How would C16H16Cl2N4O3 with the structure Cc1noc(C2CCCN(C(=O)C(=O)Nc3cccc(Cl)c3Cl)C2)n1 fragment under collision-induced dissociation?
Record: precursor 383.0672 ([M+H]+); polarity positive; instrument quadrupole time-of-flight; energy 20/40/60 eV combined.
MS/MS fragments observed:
67.055 : 6 "C5H7+"; 82.066 : 4 "C5H8N+"; 83.024 : 20 "C3H3N2O+"; 92.050 : 2 "C6H6N+"; 94.065 : 4 "C6H8N+"; 95.049 : 8 "C6H7O+"; 110.060 : 8 "C6H8NO+"; 123.092 : 3 "C7H11N2+"; 137.071 : 4 "C7H9N2O+"; 151.087 : 10 "C8H11N2O+"; 165.066 : 5 "C8H9N2O2+"; 166.098 : 5 "C8H12N3O+"; 194.093 : 100 "C9H12N3O2+"; 383.068 : 22 "C16H17Cl2N4O3+"
Ion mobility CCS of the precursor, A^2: 184.9
